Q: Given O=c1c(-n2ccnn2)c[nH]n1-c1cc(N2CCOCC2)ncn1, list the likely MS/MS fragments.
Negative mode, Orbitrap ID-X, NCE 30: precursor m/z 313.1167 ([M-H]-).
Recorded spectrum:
Peak, Ion m/z, INTENSITY, assignment
1, 313.1154, 63, C13H13N8O2-
2, 285.1095, 100, 
3, 257.1146, 81, 
4, 230.1038, 27, C11H12N5O-
5, 188.0459, 87, 
6, 179.0933, 18, 
7, 149.0352, 15, 
